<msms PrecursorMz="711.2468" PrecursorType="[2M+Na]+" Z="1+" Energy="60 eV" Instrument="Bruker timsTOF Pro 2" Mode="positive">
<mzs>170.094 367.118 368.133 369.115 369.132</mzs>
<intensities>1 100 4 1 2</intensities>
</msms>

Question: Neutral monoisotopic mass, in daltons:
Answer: 344.1285
Question: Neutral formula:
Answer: C17H17FN4O3
Question: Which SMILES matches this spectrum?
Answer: Cc1nnc(C2CN(C(=O)Cc3c[nH]c4ccc(F)cc34)CCO2)o1
Question: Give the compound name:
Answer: 2-(5-fluoro-1H-indol-3-yl)-1-[2-(5-methyl-1,3,4-oxadiazol-2-yl)morpholin-4-yl]ethan-1-one
